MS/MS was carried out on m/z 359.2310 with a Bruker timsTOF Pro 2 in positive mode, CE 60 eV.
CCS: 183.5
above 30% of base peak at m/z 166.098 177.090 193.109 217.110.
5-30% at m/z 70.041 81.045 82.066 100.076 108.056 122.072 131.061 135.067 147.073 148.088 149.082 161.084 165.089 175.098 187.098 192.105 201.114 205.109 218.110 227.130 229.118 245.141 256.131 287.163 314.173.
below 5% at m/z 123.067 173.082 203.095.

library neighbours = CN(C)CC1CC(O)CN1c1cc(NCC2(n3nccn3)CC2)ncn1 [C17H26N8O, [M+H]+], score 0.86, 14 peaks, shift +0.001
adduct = [M+H]+
formula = C17H26N8O
fragments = 217.110 C11H13N4O+; 193.109 C9H13N4O+; 166.098 C8H12N3O+
smiles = CN(C)CC1CC(O)CN1c1cc(NCC2(n3cncn3)CC2)ncn1
